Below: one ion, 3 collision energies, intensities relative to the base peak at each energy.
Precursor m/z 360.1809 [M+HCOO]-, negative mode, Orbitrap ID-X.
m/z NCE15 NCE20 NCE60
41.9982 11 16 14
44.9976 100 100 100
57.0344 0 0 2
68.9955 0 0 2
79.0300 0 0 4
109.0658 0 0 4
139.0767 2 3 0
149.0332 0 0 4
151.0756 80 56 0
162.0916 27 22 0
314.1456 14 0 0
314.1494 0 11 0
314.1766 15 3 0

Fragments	314.1766 C19H24NO3-; 162.0916 C10H12NO-; 151.0756 C9H11O2-; 41.9982 CNO-
Formula	C19H25NO3
Smiles	c1(C(O)CCNC(=O)C(CC)c2ccccc2)cc(C)oc1C
